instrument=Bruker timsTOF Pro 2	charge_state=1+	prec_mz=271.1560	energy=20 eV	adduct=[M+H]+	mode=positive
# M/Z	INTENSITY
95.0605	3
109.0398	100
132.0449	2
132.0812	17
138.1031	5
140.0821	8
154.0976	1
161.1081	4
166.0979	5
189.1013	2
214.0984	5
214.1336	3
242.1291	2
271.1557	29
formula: C15H18N4O
smiles: c1c(C(=O)N2CCN(C)Cc3ccccc32)cnn1C
